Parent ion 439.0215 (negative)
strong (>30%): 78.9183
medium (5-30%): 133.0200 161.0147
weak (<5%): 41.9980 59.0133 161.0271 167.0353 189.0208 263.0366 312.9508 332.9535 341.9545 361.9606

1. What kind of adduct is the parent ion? [M-H]-
2. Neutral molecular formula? C17H15BrF2N4O3
3. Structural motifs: amide; alcohol; aniline nitrogen; benzene ring; imidazole; aryl fluoride; aryl bromide
4. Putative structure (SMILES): N(OCCO)C(=O)c1cc2c(ncn2C)c(F)c1Nc1ccc(Br)cc1F
5. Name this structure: Binimetinib
6. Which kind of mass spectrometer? Orbitrap ID-X
7. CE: 60% (normalized)
